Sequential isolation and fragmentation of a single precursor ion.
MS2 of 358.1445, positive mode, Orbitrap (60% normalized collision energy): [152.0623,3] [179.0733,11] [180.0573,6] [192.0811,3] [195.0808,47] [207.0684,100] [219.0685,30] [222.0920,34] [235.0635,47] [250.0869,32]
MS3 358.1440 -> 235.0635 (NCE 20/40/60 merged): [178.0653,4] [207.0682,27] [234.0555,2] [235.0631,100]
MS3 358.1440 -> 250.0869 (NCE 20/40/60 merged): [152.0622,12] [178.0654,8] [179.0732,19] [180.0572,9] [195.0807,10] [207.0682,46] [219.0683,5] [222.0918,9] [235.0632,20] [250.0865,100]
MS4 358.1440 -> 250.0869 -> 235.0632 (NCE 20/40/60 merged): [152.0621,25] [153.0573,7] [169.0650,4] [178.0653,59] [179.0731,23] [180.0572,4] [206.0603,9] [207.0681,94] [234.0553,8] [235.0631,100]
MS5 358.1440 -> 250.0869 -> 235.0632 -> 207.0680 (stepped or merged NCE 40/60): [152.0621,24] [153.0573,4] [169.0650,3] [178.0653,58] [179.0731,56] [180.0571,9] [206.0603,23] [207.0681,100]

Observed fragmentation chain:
C23H20NO3+ -(C8H11O)-> C15H9NO2+
C23H20NO3+ -(C7H8O)-> C16H12NO2+ -(CH3)-> C15H9NO2+ -(CO)-> C14H9NO+
Which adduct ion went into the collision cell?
[M+H]+
What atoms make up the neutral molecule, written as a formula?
C23H19NO3
Please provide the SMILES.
COc1ccc(C(=C2C(=O)Nc3ccccc32)c2ccc(OC)cc2)cc1
